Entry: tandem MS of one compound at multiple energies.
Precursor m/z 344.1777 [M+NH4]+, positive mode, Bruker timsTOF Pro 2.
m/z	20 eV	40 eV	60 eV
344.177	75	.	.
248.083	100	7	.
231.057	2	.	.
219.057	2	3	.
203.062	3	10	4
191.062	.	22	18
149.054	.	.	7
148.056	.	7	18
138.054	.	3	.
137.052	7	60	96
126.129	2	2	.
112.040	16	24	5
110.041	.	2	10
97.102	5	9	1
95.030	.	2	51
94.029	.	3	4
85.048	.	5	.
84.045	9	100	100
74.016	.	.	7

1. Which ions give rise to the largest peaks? 148.056 C9H7FN+; 84.045 C4H6NO+
2. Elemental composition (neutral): C16H20F2N2O3
3. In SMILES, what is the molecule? C(CNC(=O)CCc1cc(F)ccc1F)C(=O)N1CCOCC1
